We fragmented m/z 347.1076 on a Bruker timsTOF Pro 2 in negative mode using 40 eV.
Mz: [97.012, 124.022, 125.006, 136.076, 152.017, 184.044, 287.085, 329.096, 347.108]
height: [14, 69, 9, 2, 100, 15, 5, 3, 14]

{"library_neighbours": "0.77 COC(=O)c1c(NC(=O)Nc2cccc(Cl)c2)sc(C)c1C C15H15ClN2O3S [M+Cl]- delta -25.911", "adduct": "[M-H]-", "neutral_mass": "348.1144", "formula": "C17H20N2O4S", "fragments": "329.096 C17H17N2O3S-, 287.085 C15H15N2O2S-, 184.044 C8H10NO2S-, 152.017 C7H6NOS-, 125.006 C6H5OS-, 124.022 C6H6NS-, 97.012 C5H5S-", "neutral_losses": "H2O (water) to 329.096", "smiles": "CCc1cc(NC(=O)c2ccc(C(C)C)[nH]c2=O)sc1C(=O)OC", "name": "methyl 3-ethyl-5-[2-oxo-6-(propan-2-yl)-1,2-dihydropyridine-3-amido]thiophene-2-carboxylate"}
